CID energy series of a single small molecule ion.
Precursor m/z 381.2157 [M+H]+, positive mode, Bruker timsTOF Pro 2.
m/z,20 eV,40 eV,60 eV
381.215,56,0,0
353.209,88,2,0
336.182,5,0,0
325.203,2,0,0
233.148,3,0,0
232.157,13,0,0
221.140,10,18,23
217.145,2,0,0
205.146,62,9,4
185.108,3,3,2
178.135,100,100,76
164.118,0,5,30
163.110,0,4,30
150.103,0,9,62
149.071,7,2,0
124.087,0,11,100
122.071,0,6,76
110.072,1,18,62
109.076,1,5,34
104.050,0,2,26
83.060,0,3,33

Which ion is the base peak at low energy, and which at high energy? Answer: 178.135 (C10H16N3+) and 124.087 (C6H10N3+), respectively.
Determine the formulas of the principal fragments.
232.157 C12H18N5+; 221.140 C11H17N4O+; 205.146 C11H17N4+; 178.135 C10H16N3+; 164.118 C9H14N3+; 150.103 C8H12N3+; 124.087 C6H10N3+; 122.071 C6H8N3+
Predicted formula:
C19H24N8O
Proposed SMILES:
Cc1cc(N2CCCC(NC(=O)Cn3nnc(-c4ccccc4)n3)C2)n(C)n1
Q: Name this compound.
N-[1-(1,3-dimethyl-1H-pyrazol-5-yl)piperidin-3-yl]-2-(5-phenyl-2H-1,2,3,4-tetrazol-2-yl)acetamide
